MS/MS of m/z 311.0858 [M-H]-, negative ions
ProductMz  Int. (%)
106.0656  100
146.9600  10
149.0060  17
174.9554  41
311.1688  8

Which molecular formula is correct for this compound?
C17H16N2O2S
Formula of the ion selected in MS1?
C17H15N2O2S-
Propose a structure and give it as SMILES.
Cc1ccccc1NC(=O)NCc1cc(-c2ccoc2)cs1
MS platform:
Orbitrap ID-X
Collision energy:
NCE 30
